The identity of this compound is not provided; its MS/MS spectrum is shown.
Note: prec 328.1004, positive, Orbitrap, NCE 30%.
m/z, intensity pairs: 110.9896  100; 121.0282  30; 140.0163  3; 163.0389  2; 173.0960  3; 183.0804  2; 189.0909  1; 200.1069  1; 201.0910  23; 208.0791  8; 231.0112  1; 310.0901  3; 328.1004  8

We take [M+H]+, so the intact neutral weighs 328.1004 - 1.0073 = 327.0931 Da.
32 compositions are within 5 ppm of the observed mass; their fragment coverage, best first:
C18H17NO3S +0.6 ppm, 100%
C8H15F2N7O3S +1.9 ppm, 100%
C9H19FN5O3PS +0.3 ppm, 99%
C15H18FNO4S -2.9 ppm, 99%
Parsimony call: C18H17NO3S (+0.6 ppm, RDBE 11) beats C8H15F2N7O3S, which covers the fragments equally but needs more heteroatom kinds.
Breaking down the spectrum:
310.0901 C18H16NO2S+, loss of water (H2O)
208.0791 C11H14NOS+, loss of C7H4O2
201.0910 C13H13O2+, loss of C5H5NOS
173.0960 C12H13O+, loss of C6H5NO2S
140.0163 C6H6NOS+, loss of C12H12O2
121.0282 C7H5O2+, loss of C11H13NOS
110.9896 C5H3OS+, loss of C13H15NO2
Substructure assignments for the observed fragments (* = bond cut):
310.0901 *c1ccccc1C(=O)CC1(*)CCN(C(=O)c2cccs2)CC1
208.0791 *CC1(*)CCN(C(=O)c2cccs2)CC1
201.0910 *CCC1(CC*)CC(=O)c2ccccc2O1
121.0282 *Oc1ccccc1C(*)=O
The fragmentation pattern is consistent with O=C1CC2(CCN(C(=O)c3cccs3)CC2)Oc2ccccc21, formula C18H17NO3S.
